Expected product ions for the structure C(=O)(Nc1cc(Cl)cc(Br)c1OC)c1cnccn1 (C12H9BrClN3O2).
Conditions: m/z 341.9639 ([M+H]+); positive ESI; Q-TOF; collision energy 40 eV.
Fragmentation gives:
>30% | 79.030
5-30% | 93.045; 107.024
<5% | 155.062; 182.071; 210.070; 245.037; 246.039; 261.979; 323.956; 325.948
